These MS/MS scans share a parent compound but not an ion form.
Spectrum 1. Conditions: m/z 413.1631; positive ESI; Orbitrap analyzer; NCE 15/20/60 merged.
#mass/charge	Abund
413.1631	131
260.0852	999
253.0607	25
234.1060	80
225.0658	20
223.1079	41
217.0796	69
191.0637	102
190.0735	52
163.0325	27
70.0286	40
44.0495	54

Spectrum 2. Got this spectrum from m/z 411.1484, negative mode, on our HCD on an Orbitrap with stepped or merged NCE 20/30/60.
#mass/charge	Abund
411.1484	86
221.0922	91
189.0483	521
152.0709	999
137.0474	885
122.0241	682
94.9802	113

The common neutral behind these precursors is 412.1558 from 413.1631 as [M+H]+; 412.1557 from 411.1484 as [M-H]-.
{"formula": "C21H24N4O3S", "fragments": "from the [M+H]+ precursor, 260.0852 C13H14N3OS+, 234.1060 C12H16N3S+, 217.0796 C12H13N2S+, 191.0637 C10H11N2S+, 44.0495 C2H6N+", "smiles": "COc1cccc(NC(=O)NCCn2nc(-c3ccsc3)cc2C2CC2)c1OC"}
